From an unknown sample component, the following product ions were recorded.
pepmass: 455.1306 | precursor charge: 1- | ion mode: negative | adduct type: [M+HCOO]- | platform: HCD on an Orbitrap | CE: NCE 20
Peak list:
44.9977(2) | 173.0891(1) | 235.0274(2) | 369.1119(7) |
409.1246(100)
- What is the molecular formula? C19H21ClF2N4O2
- Suggested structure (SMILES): CC(C)Cn1ncc(C(=O)NC2CCN(c3ccc(Cl)cc3)C2=O)c1C(F)F
